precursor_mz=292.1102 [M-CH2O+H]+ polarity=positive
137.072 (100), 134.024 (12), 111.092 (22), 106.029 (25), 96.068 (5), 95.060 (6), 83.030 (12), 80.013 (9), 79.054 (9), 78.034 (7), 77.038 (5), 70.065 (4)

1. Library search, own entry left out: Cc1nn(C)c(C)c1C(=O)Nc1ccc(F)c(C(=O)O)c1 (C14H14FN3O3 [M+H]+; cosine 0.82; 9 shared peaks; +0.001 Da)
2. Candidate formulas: C15H19N3O3S (-3.8 ppm), C11H22ClF2NO5 (-6.1 ppm), C11H18F2N5O2P (-9.7 ppm); 53 CHNOPSFCl formulas within 10 ppm
3. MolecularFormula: C15H19N3O3S
4. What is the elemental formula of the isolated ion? C14H18N3O2S+
5. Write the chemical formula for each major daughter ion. 137.072 C7H9N2O+, 111.092 C6H11N2+, 106.029 C6H4NO+, 80.013 C4H2NO+, 78.034 C5H4N+
6. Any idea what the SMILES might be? COc1ccsc1C(=O)N1CCOCC1c1c(C)n[nH]c1C
7. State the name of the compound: 3-(3,5-dimethyl-1H-pyrazol-4-yl)-4-(3-methoxythiophene-2-carbonyl)morpholine
8. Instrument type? Bruker timsTOF Pro 2
9. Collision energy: 60 eV
10. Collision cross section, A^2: 163.7
